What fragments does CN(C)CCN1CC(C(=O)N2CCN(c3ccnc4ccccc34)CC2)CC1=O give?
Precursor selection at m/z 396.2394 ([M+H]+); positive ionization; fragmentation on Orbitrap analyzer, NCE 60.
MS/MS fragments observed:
strong (>30%): 110.0600 [C6H8NO+]
medium (5-30%): 70.0650 [C4H8N+] 72.0807 [C4H10N+] 82.0650 [C5H8N+] 124.0756 [C7H10NO+] 171.0917 [C11H11N2+] 214.1340 [C13H16N3+]
weak (<5%): 42.0339 [C2H4N+] 56.0495 [C3H6N+] 58.0651 [C3H8N+] 138.0550 [C7H8NO2+] 183.0917 [C12H11N2+] 207.1129 [C11H15N2O2+] 268.1444 [C16H18N3O+] 351.1809 [C20H23N4O2+]
